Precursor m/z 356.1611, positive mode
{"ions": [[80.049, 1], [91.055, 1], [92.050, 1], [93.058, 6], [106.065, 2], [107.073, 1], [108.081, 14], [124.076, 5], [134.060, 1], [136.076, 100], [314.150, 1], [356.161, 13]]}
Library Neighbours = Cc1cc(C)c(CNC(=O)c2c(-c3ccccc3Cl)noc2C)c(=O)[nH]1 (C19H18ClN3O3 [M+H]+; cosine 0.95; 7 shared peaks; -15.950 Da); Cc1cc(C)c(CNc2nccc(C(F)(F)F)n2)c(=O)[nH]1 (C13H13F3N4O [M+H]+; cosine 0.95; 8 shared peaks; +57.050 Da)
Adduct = [M+H]+
Formula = C19H21N3O4
Precursor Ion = C19H22N3O4+
Fragments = 136.076 C8H10NO+, 108.081 C7H10N+, 93.058 C6H7N+
Smiles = c1(=O)[nH]c(C)cc(C)c1CNC(=O)C1CN(C(C)=O)c2ccccc2O1
Instrument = Bruker timsTOF Pro 2
Collision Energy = 20/40/60 eV combined
Ccs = 169.7
